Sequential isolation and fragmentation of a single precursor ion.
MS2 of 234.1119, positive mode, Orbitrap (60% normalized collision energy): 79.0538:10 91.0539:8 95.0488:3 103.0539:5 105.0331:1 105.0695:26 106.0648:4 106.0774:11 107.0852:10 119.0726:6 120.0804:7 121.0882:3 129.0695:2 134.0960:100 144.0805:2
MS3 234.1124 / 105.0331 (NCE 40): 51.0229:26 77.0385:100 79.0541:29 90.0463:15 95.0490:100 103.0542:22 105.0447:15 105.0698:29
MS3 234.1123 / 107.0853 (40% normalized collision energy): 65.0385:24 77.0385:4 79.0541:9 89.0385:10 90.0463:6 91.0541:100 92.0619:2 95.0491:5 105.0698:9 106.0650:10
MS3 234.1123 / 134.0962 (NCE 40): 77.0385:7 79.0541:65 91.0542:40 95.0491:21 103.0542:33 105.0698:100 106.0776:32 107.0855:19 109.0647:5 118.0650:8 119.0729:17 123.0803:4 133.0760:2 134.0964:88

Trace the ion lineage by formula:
C13H16NO3+, minus C5H5NO3 gives C8H11+
C13H16NO3+, minus C4H4O3 gives C9H12N+
Question: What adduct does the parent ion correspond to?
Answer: [M+H]+
Question: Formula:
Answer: C13H15NO3
Question: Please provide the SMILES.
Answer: Cc1ccc(N2CC(C(=O)O)CC2=O)cc1C
